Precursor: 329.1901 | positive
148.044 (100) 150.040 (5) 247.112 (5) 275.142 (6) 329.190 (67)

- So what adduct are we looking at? [M+H]+
- Chemical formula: C16H28N2O3S
- Report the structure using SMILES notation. O=C(CN1CCS(=O)(=O)CC1)N(CC1CC1)C1CCCCC1
- Instrument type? Bruker timsTOF Pro 2
- Which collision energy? 20 eV
- Collision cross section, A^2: 186.4
